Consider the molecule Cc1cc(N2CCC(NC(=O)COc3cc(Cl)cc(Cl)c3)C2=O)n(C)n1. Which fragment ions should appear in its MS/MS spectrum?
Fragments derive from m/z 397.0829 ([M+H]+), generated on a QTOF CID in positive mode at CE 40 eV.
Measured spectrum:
112.088 (5%),
124.087 (83%),
136.088 (13%),
138.067 (8%),
150.103 (22%),
174.972 (6%),
178.098 (15%),
193.109 (100%),
207.124 (7%),
221.103 (6%),
236.126 (5%),
397.085 (27%)
Collision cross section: 198.5
